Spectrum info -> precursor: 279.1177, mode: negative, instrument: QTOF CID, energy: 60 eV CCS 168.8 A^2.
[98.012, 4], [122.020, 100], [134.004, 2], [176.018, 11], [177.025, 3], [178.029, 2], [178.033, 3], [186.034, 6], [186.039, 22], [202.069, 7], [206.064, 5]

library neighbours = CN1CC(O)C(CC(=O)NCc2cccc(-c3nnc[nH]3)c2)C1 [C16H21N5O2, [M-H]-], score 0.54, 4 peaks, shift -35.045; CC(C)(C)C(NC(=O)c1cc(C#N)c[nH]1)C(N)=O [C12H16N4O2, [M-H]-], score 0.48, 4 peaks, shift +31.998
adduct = [M-H]-
formula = C14H20N2O2S
fragments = 206.064 C11H12NOS-, 202.069 C12H12NS-, 122.020 C7H6S-
groups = amide; thioether; benzene ring
smiles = CSc1ccc(C)c(C(=O)NC(C(N)=O)C(C)C)c1
